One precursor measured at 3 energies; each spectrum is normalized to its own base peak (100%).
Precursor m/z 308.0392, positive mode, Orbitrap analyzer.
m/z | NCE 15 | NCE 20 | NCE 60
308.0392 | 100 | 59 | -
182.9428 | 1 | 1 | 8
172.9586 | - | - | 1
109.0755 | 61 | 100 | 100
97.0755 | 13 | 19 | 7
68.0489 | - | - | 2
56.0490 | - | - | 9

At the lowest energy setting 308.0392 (C13H15BrN3O+) is the base peak; at the highest, 109.0755 (C6H9N2+) is.
- Precursor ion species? [M+H]+
- Elemental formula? C13H14BrN3O
- Structural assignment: Cc1c(CNC(=O)c2cccc(Br)c2)cnn1C
